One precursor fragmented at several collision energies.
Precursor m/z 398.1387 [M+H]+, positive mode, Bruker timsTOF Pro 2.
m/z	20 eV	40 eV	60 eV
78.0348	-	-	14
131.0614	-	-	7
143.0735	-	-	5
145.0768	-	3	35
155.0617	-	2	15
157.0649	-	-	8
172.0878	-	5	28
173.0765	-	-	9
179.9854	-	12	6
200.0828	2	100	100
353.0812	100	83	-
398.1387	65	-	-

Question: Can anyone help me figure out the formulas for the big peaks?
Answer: 353.0812 C18H14ClN4O2+; 179.9854 C8H3ClNO2+; 172.0878 C10H10N3+; 145.0768 C9H9N2+; 78.0348 C5H4N+
Question: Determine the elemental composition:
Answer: C20H20ClN5O2
Question: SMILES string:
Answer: CCc1c(C(=O)Nc2ccc(Cl)c(C(=O)N(C)C)c2)cnn1-c1ccccn1
